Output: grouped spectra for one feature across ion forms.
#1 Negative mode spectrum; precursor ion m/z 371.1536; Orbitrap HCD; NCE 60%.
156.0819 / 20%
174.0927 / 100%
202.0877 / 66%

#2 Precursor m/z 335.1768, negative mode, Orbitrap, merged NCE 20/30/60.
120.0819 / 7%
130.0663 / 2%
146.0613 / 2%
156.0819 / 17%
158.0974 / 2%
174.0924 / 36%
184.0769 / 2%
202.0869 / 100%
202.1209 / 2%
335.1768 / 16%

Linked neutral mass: 336.1842 from 371.1536 as [M+Cl]-, 336.1841 from 335.1768 as [M-H]-
Formula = C21H24N2O2
Fragments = from the [M+Cl]- precursor, 202.0877 C12H12NO2-; 174.0927 C11H12NO-; 156.0819 C11H10N-
Smiles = Cc1ccc(NC(=O)C2CC(=O)N(c3ccc(C)cc3C)C2)c(C)c1
